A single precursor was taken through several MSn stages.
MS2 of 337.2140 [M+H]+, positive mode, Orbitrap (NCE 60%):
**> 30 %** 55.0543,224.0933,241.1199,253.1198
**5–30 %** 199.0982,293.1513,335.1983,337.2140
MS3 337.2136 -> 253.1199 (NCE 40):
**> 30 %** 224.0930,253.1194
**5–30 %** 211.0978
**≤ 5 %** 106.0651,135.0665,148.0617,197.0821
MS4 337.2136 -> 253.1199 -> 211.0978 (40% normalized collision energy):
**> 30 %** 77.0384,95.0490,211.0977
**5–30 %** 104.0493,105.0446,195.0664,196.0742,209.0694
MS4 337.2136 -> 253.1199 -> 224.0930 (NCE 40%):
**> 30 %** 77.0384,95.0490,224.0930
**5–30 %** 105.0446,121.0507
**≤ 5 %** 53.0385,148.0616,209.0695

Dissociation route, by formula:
C19H25N6+ -(C6H12)-> C13H13N6+ -(CH2N2)-> C12H11N4+
C19H25N6+ -(C6H12)-> C13H13N6+ -(CH3N)-> C12H10N5+
- Formula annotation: C19H24N6
- Report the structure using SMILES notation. CC1CC(C)CN(c2nc(Nc3ccccc3)c3cnn(C)c3n2)C1
- Proper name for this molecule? 6-(3,5-dimethylpiperidin-1-yl)-1-methyl-N-phenyl-1H-pyrazolo(3,4-d)pyrimidin-4-amine
